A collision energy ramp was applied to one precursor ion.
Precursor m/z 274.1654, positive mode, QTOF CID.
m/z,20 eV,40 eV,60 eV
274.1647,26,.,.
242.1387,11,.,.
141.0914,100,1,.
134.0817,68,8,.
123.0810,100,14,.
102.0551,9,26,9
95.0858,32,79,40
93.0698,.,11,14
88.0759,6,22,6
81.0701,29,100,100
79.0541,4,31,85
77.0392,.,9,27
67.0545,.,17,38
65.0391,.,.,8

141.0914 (C8H13O2+) is most intense at low collision energy but is overtaken by 81.0701 (C6H9+) at high collision energy.
{"adduct": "[M+H]+", "fragments": "242.1387 C12H20NO4+, 141.0914 C8H13O2+, 134.0817 C5H12NO3+, 123.0810 C8H11O+, 102.0551 C4H8NO2+, 95.0858 C7H11+, 93.0698 C7H9+, 88.0759 C4H10NO+", "formula": "C13H23NO5", "name": "2-[N-(2-methoxyethyl)-3-(5-methyloxolan-2-yl)propanamido]acetic acid", "smiles": "C(COC)N(CC(=O)O)C(=O)CCC1CCC(C)O1"}
